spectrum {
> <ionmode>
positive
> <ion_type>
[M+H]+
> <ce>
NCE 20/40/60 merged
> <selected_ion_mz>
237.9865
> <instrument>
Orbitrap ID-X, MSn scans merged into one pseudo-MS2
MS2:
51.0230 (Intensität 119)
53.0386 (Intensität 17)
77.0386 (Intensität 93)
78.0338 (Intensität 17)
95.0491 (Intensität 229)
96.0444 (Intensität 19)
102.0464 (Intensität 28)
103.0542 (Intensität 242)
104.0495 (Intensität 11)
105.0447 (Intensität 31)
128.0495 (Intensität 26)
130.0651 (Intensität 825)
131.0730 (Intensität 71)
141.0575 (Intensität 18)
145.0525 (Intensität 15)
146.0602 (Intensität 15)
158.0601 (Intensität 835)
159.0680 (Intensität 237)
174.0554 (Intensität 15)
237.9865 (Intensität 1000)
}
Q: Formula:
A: C10H8BrNO
Q: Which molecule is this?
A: Tilbroquinol
Q: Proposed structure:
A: Cc1cc(Br)c(O)c2ncccc12
